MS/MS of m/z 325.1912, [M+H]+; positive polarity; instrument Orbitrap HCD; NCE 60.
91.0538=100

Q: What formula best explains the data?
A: C20H24N2O2
Q: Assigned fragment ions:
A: 91.0538 C7H7+
Q: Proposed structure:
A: C(CC(=O)N(C)Cc1ccccc1)C(=O)N(C)Cc1ccccc1
Q: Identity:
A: N,N'-dibenzyl-N,N'-dimethylbutanediamide
